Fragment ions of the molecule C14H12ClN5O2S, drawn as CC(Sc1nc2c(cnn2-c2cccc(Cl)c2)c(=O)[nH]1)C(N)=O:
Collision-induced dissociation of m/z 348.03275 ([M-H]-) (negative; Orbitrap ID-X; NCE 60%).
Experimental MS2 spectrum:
57.97520	999	CNS-
175.00630	834
260.03332	620
65.01404	618
217.02771	233	C10H6ClN4-
65.99804	229
151.00633	200
41.99811	182	CNO-
